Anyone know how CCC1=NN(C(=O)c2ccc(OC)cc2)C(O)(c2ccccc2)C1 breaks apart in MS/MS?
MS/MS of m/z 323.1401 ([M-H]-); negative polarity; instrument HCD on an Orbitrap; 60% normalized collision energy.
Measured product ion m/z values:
high (>30%):
41.9980, 119.0495
mid (5-30%):
41.0028, 118.0292, 150.0426, 150.0554, 165.0662, 171.0923, 174.0917, 189.0661
low (<5%):
93.0340, 132.0321
